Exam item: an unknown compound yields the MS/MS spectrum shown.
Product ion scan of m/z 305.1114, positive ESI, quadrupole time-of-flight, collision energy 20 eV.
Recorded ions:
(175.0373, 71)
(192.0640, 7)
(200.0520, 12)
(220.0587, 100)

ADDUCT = [M+H]+
FORMULA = C13H15F3N2O3
SMILES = CCCNC(=O)NC(=O)COc1cccc(C(F)(F)F)c1
